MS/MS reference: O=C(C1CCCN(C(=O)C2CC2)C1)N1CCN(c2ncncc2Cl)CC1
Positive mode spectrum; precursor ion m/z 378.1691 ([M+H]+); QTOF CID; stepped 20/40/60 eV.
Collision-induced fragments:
Big peaks at m/z 84.081, 112.077, 378.170.
Mid-size peaks at m/z 152.107, 156.033, 180.101, 199.075, 310.142.
CCS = 185.9
